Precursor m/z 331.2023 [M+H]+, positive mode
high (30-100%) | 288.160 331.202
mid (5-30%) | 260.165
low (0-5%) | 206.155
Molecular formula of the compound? C19H26N2O3. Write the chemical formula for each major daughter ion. 288.160 C17H22NO3+, 260.165 C16H22NO2+, 206.155 C13H20NO+. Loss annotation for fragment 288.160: C2H5N. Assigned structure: CN1CC(C(=O)N2CCC(OCCCc3ccccc3)C2)CC1=O. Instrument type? Bruker timsTOF Pro 2. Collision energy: 20 eV. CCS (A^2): 174.0.
